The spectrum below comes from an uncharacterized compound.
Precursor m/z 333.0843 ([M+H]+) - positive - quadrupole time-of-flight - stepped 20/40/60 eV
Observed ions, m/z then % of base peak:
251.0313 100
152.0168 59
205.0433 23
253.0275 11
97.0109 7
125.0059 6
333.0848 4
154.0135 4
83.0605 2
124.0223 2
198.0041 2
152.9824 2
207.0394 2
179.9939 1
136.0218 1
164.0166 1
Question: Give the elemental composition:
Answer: C15H16N4OS2
Question: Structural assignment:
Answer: Cc1cnn(CCc2nc3sc4c(c3c(=O)[nH]2)CCSC4)c1
